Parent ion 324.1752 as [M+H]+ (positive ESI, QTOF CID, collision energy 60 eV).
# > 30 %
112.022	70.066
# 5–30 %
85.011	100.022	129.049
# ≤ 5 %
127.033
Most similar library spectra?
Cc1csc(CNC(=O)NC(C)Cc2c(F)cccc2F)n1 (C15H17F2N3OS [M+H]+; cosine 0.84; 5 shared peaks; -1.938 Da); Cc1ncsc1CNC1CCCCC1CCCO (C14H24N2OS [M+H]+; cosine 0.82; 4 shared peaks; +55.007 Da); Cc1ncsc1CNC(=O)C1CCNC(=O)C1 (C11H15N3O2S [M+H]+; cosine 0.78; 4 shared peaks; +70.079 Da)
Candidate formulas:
C14H19F2N7 (+2.9 ppm), C16H25N3O2S (+3.6 ppm), C11H23F2N7S (-7.6 ppm), C15H24F3NO3 (-9.0 ppm); 27 CHNOPSFCl formulas within 10 ppm
Molecular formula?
C16H25N3O2S
PRECURSOR_FORMULA:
C16H26N3O2S+
What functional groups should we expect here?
amide; pyrrolidine; thiazole
Structural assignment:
Cc1ncsc1CNC(=O)C1CCCN1C(=O)CC(C)(C)C
